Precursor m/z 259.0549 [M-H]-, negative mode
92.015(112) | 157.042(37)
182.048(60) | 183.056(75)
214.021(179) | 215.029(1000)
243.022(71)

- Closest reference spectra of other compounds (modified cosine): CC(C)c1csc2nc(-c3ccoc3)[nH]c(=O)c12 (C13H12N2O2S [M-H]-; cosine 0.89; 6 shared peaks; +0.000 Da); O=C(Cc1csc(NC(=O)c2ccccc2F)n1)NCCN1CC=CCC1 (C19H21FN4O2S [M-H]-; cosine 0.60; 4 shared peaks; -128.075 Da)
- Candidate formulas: C13H12N2O2S (+0.9 ppm), C13H9F5 (-1.0 ppm), C9H15ClF2O4 (-2.0 ppm), C12H14ClFO3 (+2.4 ppm), C5H11ClF2N6O2 (+8.3 ppm); 36 CHNOPSFCl formulas within 10 ppm
- What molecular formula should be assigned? C13H12N2O2S
- Annotated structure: CCc1c(C)sc2nc(-c3ccoc3)[nH]c(=O)c12
- Structure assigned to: 5-ethyl-2-(furan-3-yl)-6-methyl-3H,4H-thieno[2,3-d]pyrimidin-4-one
- Which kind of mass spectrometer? Bruker timsTOF Pro 2
- CE: 60 eV
- Collision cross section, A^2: 158.6
